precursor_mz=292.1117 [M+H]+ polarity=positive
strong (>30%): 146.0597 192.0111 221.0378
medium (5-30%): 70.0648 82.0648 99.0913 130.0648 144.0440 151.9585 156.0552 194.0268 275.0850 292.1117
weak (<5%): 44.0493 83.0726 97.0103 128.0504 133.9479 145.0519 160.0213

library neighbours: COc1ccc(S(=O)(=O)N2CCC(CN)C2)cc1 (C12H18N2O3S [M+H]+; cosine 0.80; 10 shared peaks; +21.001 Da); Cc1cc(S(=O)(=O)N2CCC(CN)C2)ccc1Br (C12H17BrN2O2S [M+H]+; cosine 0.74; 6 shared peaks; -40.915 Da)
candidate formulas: C12H11F2N7 (+0.1 ppm), C14H17N3O2S (+0.9 ppm), C9H20F2NO5P (-1.0 ppm), C22H13N (-1.3 ppm), C11H21ClF3NS (+3.1 ppm); 18 CHNOPSFCl formulas within 5 ppm
formula: C14H17N3O2S
precursor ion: C14H18N3O2S+
fragments: 275.0850 C14H15N2O2S+, 221.0378 C10H9N2O2S+, 194.0268 C9H8NO2S+, 192.0111 C9H6NO2S+, 99.0913 C5H11N2+
groups: primary amine, sulfonamide, benzene ring, pyridine, piperidine
smiles: NC1CCN(S(=O)(=O)c2cccc3cnccc23)CC1
instrument: Orbitrap ID-X
collision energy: 30% (normalized)
